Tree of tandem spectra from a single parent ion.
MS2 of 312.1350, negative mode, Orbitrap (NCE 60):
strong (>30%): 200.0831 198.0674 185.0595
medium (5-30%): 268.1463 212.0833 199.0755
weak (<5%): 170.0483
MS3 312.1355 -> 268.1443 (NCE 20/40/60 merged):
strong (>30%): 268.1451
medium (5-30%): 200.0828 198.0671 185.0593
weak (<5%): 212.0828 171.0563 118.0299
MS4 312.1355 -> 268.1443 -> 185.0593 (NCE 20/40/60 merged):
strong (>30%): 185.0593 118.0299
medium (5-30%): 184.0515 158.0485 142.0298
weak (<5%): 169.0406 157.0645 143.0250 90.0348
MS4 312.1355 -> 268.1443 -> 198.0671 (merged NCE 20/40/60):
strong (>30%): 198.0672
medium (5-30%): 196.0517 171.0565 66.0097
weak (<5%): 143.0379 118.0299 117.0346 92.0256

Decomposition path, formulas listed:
C17H18N3O3- -(CO2)-> C16H18N3O- -(C6H11)-> C10H7N3O-
C17H18N3O3- -(CO2)-> C16H18N3O- -(C5H10)-> C11H8N3O-
Q: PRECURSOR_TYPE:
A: [M-H]-
Q: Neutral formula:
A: C17H19N3O3
Q: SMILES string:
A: COc1ccc(-c2cc(N3CCCC(C(=O)O)C3)ncn2)cc1
